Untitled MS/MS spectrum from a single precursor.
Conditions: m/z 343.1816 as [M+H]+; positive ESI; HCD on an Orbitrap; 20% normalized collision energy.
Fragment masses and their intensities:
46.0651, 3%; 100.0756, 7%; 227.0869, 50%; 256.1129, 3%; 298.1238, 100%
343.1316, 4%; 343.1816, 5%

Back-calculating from [M+H]+, 343.1816 - 1.0073 yields a neutral mass of 342.1743 Da.
Entry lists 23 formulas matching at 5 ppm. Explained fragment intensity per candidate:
C20H23FN2O2 -0.1 ppm, 100%
C10H21F3N8O2 +1.1 ppm, 100%
C11H26N4O8 -2.2 ppm, 100%
Tied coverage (C20H23FN2O2 / C11H26N4O8). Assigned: C20H23FN2O2 | -0.1 ppm | RDBE 10
Interpretation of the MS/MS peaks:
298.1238 C18H17FNO2+, loss of dimethylamine or ethylamine (C2H7N)
227.0869 C15H12FO+, loss of C5H12N2O
100.0756 C5H10NO+, loss of C15H14FNO
46.0651 C2H8N+, loss of C18H16FNO2
Structural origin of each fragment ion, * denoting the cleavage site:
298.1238 *C(=O)CCNC(=O)c1ccc(-c2ccc(C)c(C)c2)cc1F
227.0869 *C(=O)c1ccc(-c2ccc(C)c(C)c2)cc1F
100.0756 *CCC(=O)N(C)C
Annotation: Cc1ccc(-c2ccc(C(=O)NCCC(=O)N(C)C)c(F)c2)cc1C, C20H23FN2O2
